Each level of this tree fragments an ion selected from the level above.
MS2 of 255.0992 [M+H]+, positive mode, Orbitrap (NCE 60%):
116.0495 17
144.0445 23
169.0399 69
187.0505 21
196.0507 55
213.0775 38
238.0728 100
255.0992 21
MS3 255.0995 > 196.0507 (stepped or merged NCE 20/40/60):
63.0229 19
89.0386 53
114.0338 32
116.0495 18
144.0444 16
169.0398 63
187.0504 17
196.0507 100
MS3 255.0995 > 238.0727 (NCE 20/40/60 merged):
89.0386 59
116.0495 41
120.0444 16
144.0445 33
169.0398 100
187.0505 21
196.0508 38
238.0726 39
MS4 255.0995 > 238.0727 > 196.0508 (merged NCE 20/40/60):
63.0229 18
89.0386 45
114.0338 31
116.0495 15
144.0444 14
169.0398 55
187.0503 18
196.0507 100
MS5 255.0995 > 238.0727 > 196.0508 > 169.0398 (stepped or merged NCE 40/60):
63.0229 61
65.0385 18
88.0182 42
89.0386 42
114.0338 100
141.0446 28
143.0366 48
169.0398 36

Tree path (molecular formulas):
C12H11N6O+ -(H3N)-> C12H8N5O+ -(CH2N2)-> C11H6N3O+ -(CHN)-> C10H5N2O+
1. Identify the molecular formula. C12H10N6O
2. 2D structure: Nc1nc(N)c2nc(-c3cccc(O)c3)cnc2n1
